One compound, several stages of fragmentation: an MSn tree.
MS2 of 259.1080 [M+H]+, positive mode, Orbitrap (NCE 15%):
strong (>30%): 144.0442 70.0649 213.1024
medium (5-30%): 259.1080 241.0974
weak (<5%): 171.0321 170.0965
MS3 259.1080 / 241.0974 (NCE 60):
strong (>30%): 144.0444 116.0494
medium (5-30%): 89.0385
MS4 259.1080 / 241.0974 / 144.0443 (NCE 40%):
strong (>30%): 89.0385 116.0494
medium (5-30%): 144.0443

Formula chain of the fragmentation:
C14H15N2O3+, minus H2O gives C14H13N2O2+, minus C5H7NO gives C9H6NO+
- Top-ranked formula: C14H14N2O3
- Proposed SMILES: O=C(NC1(C(=O)O)CCC1)c1cc2ccccc2[nH]1
